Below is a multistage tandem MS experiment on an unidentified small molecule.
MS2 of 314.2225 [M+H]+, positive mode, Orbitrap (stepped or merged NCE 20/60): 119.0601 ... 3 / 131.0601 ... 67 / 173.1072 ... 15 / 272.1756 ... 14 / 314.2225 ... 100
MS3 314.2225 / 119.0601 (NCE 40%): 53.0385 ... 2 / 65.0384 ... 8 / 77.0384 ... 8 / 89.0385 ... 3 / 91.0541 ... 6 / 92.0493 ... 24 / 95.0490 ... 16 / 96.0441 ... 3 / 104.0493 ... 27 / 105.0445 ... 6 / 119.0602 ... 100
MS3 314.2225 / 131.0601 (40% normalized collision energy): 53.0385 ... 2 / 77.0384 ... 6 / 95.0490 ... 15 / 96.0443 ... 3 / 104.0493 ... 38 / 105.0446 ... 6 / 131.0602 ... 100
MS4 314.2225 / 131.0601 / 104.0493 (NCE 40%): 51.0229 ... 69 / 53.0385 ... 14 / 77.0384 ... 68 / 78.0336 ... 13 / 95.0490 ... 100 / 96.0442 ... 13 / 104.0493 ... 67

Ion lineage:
C19H28N3O+, minus C12H21NO gives C7H7N2+
C19H28N3O+, minus C11H21NO gives C8H7N2+, minus CHN gives C7H6N+
Formula	C19H27N3O
Smiles	CCCn1cnc2cc(CNC(=O)CCC3CCCC3)ccc21
Name	3-CYCLOPENTYL-N-[(1-PROPYL-1H-1,3-BENZODIAZOL-5-YL)METHYL]PROPANAMIDE
